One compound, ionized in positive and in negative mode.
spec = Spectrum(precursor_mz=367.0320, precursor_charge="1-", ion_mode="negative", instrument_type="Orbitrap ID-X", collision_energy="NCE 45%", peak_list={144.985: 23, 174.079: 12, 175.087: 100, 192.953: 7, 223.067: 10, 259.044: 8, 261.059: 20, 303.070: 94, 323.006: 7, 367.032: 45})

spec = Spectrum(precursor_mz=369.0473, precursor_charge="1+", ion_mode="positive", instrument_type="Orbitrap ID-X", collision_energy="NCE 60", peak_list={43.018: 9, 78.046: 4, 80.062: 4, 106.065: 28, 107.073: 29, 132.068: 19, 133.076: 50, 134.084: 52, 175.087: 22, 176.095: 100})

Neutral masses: 368.0393 from 367.0320 as [M-H]-; 368.0400 from 369.0473 as [M+H]+.
formula	C16H14ClFN2O3S
fragments	from the [M+H]+ precursor, 176.095 C10H12N2O+, 134.084 C8H10N2+, 133.076 C8H9N2+, 107.073 C7H9N+, 106.065 C7H8N+
smiles	CC(=O)N1Cc2ccc(NS(=O)(=O)c3cc(F)cc(Cl)c3)cc2C1
